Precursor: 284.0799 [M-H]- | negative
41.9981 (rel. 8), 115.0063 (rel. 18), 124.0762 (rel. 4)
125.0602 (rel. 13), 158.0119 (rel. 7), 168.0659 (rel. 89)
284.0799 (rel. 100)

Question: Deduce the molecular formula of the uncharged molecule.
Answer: C12H16ClN3O3
Question: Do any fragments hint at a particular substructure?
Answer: 41.9981 = cyanate
Question: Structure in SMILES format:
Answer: Cn1ncc(Cl)c1C(=O)NC1CCC(C(=O)O)CC1
Question: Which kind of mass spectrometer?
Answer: Orbitrap ID-X
Question: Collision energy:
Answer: 20% (normalized)
